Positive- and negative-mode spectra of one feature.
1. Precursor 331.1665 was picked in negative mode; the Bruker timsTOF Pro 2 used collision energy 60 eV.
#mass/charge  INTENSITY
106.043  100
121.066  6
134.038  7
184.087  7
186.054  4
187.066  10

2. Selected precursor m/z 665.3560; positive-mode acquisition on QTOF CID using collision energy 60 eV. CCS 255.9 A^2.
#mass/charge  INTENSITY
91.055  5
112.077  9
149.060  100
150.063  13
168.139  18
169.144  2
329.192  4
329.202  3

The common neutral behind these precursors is 332.1738 from 331.1665 as [M-H]-, 332.1744 from 665.3560 as [2M+H]+.
Determine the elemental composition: C18H24N2O4. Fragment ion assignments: from the [2M+H]+ precursor, 149.060 C9H9O2+, 112.077 C6H10NO+, 91.055 C7H7+. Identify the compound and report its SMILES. COc1cccc(C(=O)NC2CCC(=O)NC2C2CCCO2)c1C.
